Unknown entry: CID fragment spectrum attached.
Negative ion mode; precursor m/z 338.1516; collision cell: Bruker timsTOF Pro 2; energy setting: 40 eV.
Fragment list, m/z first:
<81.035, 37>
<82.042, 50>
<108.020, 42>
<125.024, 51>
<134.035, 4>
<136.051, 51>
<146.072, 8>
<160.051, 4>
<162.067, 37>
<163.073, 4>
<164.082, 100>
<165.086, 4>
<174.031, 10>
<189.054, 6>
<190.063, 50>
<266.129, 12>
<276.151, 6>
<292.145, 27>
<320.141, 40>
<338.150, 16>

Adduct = [M-H]-
Neutral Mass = 339.1583
Precursor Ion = C19H20N3O3-
Fragments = 190.063 C9H8N3O2-; 164.082 C8H10N3O-; 136.051 C6H6N3O-; 125.024 C6H5O3-; 82.042 C3H4N3-
Formula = C19H21N3O3
Rdbe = 11
Smiles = O=C(O)C1CCC1C(=O)Nc1ccnn1C1CCCc2ccccc21
